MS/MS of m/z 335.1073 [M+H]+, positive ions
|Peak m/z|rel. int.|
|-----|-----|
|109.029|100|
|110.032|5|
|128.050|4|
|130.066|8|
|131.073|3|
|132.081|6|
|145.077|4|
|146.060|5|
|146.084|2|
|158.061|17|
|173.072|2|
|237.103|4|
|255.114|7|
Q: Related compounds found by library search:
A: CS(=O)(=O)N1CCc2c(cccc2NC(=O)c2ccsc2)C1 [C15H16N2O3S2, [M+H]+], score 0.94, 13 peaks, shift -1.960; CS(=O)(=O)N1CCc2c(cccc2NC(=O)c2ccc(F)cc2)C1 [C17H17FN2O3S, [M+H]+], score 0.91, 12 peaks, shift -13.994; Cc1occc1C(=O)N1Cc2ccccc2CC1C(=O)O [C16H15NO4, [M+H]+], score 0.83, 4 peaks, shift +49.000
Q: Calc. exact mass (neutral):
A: 334.0987
Q: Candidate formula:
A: C16H18N2O4S
Q: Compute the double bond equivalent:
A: 9
Q: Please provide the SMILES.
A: O=S(C)(=O)N1CCc2c(cccc2NC(=O)c2ccoc2C)C1
Q: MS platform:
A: Bruker timsTOF Pro 2
Q: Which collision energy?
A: 40 eV
